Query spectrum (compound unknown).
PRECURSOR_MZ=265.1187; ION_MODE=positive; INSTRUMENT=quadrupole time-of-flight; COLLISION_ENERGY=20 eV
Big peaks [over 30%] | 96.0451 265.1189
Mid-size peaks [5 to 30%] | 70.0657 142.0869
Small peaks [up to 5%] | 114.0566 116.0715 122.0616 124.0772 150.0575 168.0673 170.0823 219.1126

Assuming [M+H]+, what neutral mass results? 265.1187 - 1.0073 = 264.1114 Da.
10 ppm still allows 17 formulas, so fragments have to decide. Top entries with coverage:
C13H16N2O4 +1.6 ppm, 100%
C10H17FN2O5 -2.8 ppm, 96%
C7H17N6O3P +5.5 ppm, 100%
Equal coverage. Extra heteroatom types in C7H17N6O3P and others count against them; C13H16N2O4 stands (+1.6 ppm, RDBE 7).
Can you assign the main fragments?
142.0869 C7H12NO2+, loss of C6H5NO2
124.0772 C7H10NO+, loss of C6H7NO3
122.0616 C7H8NO+, loss of C6H9NO3
96.0451 C5H6NO+, loss of C8H11NO3
70.0657 C4H8N+, loss of C9H9NO4; pyrrolinium (proline/pyrrolidine immonium)
Conclusion: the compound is c1ccncc1OC(C)C(=O)N1CCCC1C(=O)O, formula C13H16N2O4.
